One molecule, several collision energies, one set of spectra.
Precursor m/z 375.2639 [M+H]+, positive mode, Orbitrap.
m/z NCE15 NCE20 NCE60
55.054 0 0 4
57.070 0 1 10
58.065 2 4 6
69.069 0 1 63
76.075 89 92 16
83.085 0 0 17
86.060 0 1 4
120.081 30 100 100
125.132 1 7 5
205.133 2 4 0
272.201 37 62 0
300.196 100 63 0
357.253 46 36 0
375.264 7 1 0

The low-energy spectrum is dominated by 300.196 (C19H26NO2+), the high-energy spectrum by 120.081 (C8H10N+).
- Which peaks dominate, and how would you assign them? 357.253 C22H33N2O2+; 300.196 C19H26NO2+; 272.201 C18H26NO+; 120.081 C8H10N+; 83.085 C6H11+; 76.075 C3H10NO+; 69.069 C5H9+
- Molecular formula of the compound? C22H34N2O3
- Structure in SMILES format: C(=O)(NC(C)CO)C(Cc1ccccc1)NC(=O)C1CCC(C(C)C)CC1
